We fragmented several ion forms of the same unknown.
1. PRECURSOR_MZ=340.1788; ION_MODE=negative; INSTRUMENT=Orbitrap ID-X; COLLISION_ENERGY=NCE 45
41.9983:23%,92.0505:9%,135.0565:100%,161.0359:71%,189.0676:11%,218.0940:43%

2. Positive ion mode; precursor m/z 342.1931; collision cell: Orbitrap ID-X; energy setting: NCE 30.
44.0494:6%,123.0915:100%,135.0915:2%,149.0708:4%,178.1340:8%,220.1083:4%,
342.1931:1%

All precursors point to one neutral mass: 341.1861 from 340.1788 as [M-H]-, 341.1858 from 342.1931 as [M+H]+.
{"formula": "C18H23N5O2", "fragments": "from the [M-H]- precursor, 218.0940 C11H12N3O2-, 189.0676 C10H9N2O2-, 161.0359 C8H5N2O2-, 135.0565 C7H7N2O-, 41.9983 CNO-", "smiles": "c1(C(N)=O)ccc(NC(=O)C(C)N2CCc3c(ncn3CC)C2)cc1"}
